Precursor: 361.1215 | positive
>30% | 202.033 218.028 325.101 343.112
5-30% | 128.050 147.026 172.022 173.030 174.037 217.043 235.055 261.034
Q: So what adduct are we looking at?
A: [M+H]+
Q: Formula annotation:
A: C18H20N2O4S
Q: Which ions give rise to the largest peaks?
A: 343.112 C18H19N2O3S+; 325.101 C18H17N2O2S+; 235.055 C11H11N2O2S+; 218.028 C11H8NO2S+; 202.033 C11H8NOS+
Q: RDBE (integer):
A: 10
Q: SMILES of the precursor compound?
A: C1CCCC(O)(C(=O)NCc2cccc(-c3nc(C(=O)O)cs3)c2)C1
Q: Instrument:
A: Bruker timsTOF Pro 2
Q: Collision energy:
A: 20/40/60 eV combined
Q: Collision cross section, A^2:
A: 184.1
